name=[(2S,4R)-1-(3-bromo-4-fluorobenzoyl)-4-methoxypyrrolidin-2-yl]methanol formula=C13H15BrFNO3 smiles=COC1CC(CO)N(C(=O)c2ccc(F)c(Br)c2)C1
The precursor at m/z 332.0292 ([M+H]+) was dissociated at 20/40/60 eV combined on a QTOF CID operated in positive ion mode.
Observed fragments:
strong (>30%): 172.9405 [C6H3BrF+] 200.9366 [C7H3BrFO+] 332.0296 [C13H16BrFNO3+]
medium (5-30%): 82.0660 [C5H8N+] 94.0219 [C6H3F+] 114.0923 [C6H12NO+]
weak (<5%): 300.0034 [C12H12BrFNO2+] 314.0200 [C13H14BrFNO2+]
